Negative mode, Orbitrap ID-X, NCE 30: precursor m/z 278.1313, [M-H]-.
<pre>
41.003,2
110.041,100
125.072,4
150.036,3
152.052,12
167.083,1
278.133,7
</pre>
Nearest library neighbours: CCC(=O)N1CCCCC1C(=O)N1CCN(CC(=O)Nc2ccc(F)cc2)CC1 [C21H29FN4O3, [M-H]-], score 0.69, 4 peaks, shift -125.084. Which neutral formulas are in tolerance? C15H22NO2P (-0.9 ppm), C14H18FN3O2 (+1.0 ppm), C7H18FN9S (-1.5 ppm), C11H19F2N3O3 (-3.1 ppm), C9H19ClFN7 (+4.0 ppm); 7 CHNOPSFCl formulas within 5 ppm. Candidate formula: C14H18FN3O2. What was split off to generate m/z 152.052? C6H10N2O. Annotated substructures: amide, lactam, tertiary amine, benzene ring, piperazine, aryl fluoride. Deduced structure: CCC1C(=O)NCCN1CC(=O)Nc1cccc(F)c1.
